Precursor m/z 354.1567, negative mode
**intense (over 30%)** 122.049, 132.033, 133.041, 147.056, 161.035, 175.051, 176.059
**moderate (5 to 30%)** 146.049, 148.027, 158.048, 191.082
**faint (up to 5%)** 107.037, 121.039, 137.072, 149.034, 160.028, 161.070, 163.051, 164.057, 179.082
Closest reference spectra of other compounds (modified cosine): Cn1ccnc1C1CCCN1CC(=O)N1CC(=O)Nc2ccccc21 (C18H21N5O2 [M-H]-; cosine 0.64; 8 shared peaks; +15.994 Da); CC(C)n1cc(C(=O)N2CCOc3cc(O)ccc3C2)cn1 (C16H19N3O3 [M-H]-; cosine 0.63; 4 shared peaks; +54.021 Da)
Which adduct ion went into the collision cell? [M-H]-
Q: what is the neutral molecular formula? C18H21N5O3
Which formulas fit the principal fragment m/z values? 191.082 C10H11N2O2-; 175.051 C9H7N2O2-; 161.035 C8H5N2O2-; 147.056 C8H7N2O-; 133.041 C7H5N2O-
What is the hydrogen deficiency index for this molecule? 11
Resolved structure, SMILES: COc1ccc(NC(C)=O)c(NCc2cc(-c3cnn(C)c3C)no2)c1
Identity: N-[2-({[3-(1,5-dimethyl-1H-pyrazol-4-yl)-1,2-oxazol-5-yl]methyl}amino)-4-methoxyphenyl]acetamide
Which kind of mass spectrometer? Bruker timsTOF Pro 2
Which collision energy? 40 eV
Collision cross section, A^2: 200.1
